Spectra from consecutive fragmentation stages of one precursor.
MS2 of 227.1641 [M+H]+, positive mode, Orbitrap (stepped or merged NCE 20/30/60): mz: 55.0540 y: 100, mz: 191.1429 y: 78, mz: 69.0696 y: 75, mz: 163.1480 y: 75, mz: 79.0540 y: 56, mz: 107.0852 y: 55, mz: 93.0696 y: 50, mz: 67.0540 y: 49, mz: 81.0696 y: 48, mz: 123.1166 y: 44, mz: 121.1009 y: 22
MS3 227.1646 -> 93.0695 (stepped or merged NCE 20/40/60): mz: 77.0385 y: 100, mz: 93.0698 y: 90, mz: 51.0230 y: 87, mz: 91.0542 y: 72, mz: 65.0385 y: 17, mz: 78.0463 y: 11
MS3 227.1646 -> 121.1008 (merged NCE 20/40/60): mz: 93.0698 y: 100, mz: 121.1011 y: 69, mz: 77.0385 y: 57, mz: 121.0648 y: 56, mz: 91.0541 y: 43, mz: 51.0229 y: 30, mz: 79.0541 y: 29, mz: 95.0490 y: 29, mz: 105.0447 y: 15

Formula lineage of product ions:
C13H23O3+ -(C6H14O3)-> C7H9+
C13H23O3+ -(C4H10O3)-> C9H13+
Formula	C13H22O3
Class	Fatty alcohols
Smiles	CC(O)C(C)CCCCCC1C=CC(=O)O1
Name	(2S)-2-[(6S)-7-hydroxy-6-methyloctyl]-2H-furan-5-one
Main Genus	Streptomyces
